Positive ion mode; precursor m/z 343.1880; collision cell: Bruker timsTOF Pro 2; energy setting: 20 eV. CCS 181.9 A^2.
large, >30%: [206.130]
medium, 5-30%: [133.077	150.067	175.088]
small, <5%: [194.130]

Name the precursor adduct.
[M+H]+
Formula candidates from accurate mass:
C9H24ClFN10O (0.0 ppm), C17H22N6O2 (+0.9 ppm), C12H23ClN10 (+3.4 ppm), C19H28F2OS (-6.3 ppm); 45 CHNOPSFCl formulas within 10 ppm
Neutral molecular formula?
C17H22N6O2
Ring/double-bond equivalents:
10
Structure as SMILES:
Cc1ccc(C(=O)NCC2CCC(=O)N(C)C2c2cnn(C)c2)nn1
